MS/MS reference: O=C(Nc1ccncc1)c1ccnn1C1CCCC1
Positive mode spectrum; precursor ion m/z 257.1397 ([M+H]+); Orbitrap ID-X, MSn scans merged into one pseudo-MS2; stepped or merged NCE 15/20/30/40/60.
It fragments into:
mz,intensity
95.0237,765
95.0602,117
96.0443,314
121.0394,48
163.0867,32
189.0771,245
257.1397,999
